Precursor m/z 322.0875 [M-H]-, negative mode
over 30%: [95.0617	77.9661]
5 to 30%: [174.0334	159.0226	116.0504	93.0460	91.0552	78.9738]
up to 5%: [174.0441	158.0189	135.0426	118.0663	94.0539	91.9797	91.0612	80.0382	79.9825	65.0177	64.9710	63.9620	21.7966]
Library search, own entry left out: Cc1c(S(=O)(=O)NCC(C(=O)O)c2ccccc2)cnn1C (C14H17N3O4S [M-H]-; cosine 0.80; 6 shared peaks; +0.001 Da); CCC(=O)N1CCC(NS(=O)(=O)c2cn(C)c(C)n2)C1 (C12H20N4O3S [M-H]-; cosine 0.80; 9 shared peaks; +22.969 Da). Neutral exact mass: 323.0940. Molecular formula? C14H17N3O4S. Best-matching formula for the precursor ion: C14H16N3O4S-. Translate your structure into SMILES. C(=O)(O)c1ccc(CCNS(=O)(=O)c2cnn(C)c2C)cc1. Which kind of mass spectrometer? Bruker timsTOF Pro 2. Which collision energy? 60 eV. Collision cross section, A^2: 167.4.
